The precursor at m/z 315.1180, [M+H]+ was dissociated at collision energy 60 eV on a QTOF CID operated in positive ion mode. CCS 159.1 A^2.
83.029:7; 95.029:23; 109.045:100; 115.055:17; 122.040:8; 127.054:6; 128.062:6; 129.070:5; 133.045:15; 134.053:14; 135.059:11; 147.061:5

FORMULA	C14H19FN2O3S
DIAGNOSTIC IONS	109.045 = fluorobenzyl
GROUPS	sulfonamide; benzene ring; morpholine; pyrrolidine; aryl fluoride
SMILES	O=S(=O)(N1CCOCC1)N1CCCC1c1ccc(F)cc1
